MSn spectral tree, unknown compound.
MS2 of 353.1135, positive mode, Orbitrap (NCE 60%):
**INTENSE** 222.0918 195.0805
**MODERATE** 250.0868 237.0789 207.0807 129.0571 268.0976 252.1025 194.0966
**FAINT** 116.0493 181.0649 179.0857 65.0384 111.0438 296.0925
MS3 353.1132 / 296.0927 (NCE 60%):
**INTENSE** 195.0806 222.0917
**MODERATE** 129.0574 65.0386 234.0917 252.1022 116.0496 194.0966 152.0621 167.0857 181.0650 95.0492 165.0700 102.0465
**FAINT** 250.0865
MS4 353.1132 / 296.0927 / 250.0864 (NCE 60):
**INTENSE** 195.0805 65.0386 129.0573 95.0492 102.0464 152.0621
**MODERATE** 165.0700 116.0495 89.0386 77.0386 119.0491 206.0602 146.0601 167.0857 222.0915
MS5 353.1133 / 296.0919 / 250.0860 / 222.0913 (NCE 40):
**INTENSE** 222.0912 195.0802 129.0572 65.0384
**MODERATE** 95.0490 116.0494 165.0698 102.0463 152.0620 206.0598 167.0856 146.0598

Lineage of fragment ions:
C19H17N2O5+, minus C2H3NO gives C17H14NO4+, minus CH2O2 gives C16H12NO2+, minus CO gives C15H12NO+
Which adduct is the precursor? [M+H]+
Which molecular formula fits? C19H16N2O5
Q: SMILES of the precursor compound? Cc1nc(C(=O)NCC(=O)O)c(O)c2ccc(Oc3ccccc3)cc12
Which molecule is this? Roxadustat
